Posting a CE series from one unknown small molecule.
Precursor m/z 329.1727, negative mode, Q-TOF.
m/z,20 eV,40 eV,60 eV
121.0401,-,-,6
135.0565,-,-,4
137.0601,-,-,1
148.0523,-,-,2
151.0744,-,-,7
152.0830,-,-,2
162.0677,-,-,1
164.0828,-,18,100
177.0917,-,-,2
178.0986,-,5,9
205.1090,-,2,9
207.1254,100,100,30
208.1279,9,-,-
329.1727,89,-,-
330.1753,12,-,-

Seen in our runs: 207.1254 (C10H15N4O-) tops the low-energy scan, 164.0828 (C8H10N3O-) tops the high-energy scan.
{"adduct": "[M-H]-", "formula": "C16H22N6O2", "smiles": "Cc1cnn(CC(=O)N2CCC(c3cc(O)nc(N(C)C)n3)C2)c1"}
